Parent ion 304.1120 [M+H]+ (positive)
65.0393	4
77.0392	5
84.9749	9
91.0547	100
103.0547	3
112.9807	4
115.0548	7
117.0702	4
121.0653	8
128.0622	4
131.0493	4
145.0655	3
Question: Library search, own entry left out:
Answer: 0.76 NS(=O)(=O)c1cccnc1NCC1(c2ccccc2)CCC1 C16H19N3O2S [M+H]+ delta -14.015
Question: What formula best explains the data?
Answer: C15H17N3O2S
Question: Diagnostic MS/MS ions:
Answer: 91.0547 = benzyl/tropylium, 77.0392 = phenyl
Question: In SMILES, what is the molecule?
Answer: COc1ccccc1CC1CCCN1C(=O)c1csnn1
Question: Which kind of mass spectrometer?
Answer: Bruker timsTOF Pro 2
Question: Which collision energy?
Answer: 60 eV
Question: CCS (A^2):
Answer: 166.6
